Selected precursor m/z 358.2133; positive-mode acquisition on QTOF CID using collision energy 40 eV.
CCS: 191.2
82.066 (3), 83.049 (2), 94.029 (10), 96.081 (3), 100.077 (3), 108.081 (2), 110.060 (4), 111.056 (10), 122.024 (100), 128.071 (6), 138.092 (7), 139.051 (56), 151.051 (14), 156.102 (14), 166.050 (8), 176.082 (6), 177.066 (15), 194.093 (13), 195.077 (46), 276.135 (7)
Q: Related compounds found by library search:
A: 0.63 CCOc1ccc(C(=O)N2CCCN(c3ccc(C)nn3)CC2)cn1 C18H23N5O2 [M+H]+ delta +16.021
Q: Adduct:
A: [M+H]+
Q: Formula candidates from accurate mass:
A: C20H27N3O3 (+2.2 ppm), C18H24FN7 (-4.8 ppm), C13H32FN5OS2 (+7.8 ppm), C17H28F5NO (-8.6 ppm); 41 CHNOPSFCl formulas within 10 ppm
Q: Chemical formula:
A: C20H27N3O3
Q: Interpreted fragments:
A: 177.066 C9H9N2O2+; 139.051 C6H7N2O2+; 122.024 C6H4NO2+
Q: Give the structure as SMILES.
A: C(=O)(NC1CN(C(=O)c2ccnc(OC3CCCCC3)c2)C1)C1CCC1
